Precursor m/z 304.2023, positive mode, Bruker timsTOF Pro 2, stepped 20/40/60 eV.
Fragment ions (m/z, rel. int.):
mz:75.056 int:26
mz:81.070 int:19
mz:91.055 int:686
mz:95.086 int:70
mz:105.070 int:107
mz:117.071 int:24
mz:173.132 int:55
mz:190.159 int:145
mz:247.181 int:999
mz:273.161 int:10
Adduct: [M+H]+
Formula: C17H25N3O2
Smiles: CNC(=O)NCC(=O)NCC1(Cc2ccccc2)CCCC1
